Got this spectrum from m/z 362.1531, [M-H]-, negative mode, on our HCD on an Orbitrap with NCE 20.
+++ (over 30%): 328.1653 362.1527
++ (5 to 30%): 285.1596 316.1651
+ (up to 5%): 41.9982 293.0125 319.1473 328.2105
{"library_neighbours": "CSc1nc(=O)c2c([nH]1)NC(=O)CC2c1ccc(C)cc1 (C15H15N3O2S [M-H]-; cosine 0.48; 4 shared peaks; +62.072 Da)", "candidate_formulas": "C17H27ClFNO4 (-2.4 ppm), C18H25N3O3S (-3.5 ppm), C16H19F2N7O (-4.2 ppm), C15H26ClF4NO2 (+4.3 ppm); 35 CHNOPSFCl formulas within 5 ppm", "formula": "C18H25N3O3S", "fragments": "328.1653 C18H22N3O3-, 316.1651 C17H22N3O3-, 285.1596 C17H21N2O2-, 41.9982 CNO-", "class": "Biotin and derivatives", "smiles": "C1(CCCCC(=O)NCCc2ccc(O)cc2)SCC2NC(=O)NC21", "name": "Biotinyl tyramide"}
